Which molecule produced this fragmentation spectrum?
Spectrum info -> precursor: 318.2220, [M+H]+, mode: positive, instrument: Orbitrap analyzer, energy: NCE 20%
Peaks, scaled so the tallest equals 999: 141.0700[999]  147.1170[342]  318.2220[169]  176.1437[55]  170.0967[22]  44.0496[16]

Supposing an [M+H]+ ion, M works out to 318.2220 - 1.0073 = 317.2147 Da.
Candidates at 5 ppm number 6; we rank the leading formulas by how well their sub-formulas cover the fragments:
C23H27N +1.2 ppm, 100%
C20H28FNO -2.4 ppm, 100%
C10H26F3N7O -1.2 ppm, 98%
C13H25F2N7 +2.4 ppm, 29%
C15H28F5N +1.7 ppm, 1%
Coverage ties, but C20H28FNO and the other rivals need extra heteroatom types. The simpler C23H27N is right (+1.2 ppm; RDBE 11).
Key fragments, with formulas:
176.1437 C12H18N+, loss of C11H10
147.1170 C11H15+, loss of C12H13N
141.0700 C11H9+, loss of C12H19N
Identified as butenafine (C23H27N); SMILES: CN(Cc1ccc(C(C)(C)C)cc1)Cc1cccc2ccccc12
